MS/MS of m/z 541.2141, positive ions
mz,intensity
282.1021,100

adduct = [2M+Na]+
formula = C14H14FN3O
instrument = Bruker timsTOF Pro 2
collision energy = 20/40/60 eV combined
ccs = 240.5
